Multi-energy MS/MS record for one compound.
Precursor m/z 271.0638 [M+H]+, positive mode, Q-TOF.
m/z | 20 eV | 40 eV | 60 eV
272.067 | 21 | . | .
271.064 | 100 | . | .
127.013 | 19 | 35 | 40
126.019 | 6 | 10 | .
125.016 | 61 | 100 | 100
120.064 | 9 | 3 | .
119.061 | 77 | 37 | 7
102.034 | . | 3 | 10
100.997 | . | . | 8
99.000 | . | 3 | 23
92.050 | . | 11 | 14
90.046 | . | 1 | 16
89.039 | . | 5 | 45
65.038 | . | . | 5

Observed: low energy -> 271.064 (C15H12ClN2O+) base peak; high energy -> 125.016 (C7H6Cl+) base peak.
Fragments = 125.016 C7H6Cl+; 119.061 C7H7N2+; 102.034 C7H4N+; 92.050 C6H6N+; 90.046 C7H6+; 89.039 C7H5+
Formula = C15H11ClN2O
Smiles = N#Cc1ccc(NC(=O)Cc2ccc(Cl)cc2)cc1
